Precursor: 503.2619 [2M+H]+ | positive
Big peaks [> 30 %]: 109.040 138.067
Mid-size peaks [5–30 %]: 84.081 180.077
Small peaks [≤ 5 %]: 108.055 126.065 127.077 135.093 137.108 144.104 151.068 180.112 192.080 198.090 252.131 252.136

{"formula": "C12H17N3O3", "fragments": "252.136 C12H18N3O3+, 144.104 C7H14NO2+, 138.067 C6H8N3O+, 109.040 C5H5N2O+, 84.081 C5H10N+", "smiles": "Cc1cc(C(=O)N(CCC(=O)O)CC2CC2)n[nH]1", "name": "3-[N-(cyclopropylmethyl)-1-(5-methyl-1H-pyrazol-3-yl)formamido]propanoic acid", "instrument": "Bruker timsTOF Pro 2", "collision_energy": "60 eV", "ccs": "215.9"}
